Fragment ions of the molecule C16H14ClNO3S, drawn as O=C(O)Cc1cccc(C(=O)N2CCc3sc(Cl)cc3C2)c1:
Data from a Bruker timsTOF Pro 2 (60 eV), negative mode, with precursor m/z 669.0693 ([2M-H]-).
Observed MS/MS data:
Large [over 30%] | 290.0422 [C15H13ClNOS-], 254.0651 [C15H12NOS-], 142.9727 [C6H4ClS-]
Medium [5 to 30%] | 134.0620 [C8H8NO-]
Small [up to 5%] | 220.0762, 120.9989 [C6H3NS-]
Ion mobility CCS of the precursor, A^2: 242.6
